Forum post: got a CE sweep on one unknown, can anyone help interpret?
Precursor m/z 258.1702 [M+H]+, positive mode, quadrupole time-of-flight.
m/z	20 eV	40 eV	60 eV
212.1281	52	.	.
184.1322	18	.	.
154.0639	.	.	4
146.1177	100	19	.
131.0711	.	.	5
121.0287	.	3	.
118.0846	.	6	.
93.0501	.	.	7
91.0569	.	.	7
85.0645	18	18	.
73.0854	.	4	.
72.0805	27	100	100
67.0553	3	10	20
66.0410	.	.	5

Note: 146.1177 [C7H16NO2+] is the top peak at low CE, replaced by 72.0805 [C4H10N+] once the energy is high.
Q: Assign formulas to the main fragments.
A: 212.1281 C11H18NO3+; 184.1322 C10H18NO2+; 146.1177 C7H16NO2+; 85.0645 C5H9O+; 72.0805 C4H10N+; 67.0553 C5H7+
Q: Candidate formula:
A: C13H23NO4
Q: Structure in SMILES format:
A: CCOC(=O)C(C)(C)N(C)C(=O)C1CCOCC1
Q: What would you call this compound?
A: ethyl 2-methyl-2-[N-methyl-1-(oxan-4-yl)formamido]propanoate
